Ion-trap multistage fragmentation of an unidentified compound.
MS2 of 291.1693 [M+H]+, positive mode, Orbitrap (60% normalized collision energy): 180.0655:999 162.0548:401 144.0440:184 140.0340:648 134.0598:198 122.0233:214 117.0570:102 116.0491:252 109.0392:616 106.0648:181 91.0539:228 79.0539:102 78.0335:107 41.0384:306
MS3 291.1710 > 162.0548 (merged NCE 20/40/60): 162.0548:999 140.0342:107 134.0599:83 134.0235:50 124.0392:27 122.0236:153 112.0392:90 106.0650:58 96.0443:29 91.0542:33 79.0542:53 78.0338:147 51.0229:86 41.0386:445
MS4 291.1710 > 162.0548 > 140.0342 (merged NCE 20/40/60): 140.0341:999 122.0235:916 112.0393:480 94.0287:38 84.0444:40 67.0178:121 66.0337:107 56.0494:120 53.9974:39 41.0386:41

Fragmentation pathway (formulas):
C16H23N2O3+ -(C7H15NO)-> C9H8NO2+
Neutral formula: C16H22N2O3
Give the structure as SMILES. O1C(C)CN(C(=O)c2cccn(C3CC3)c2=O)C(C)C1C
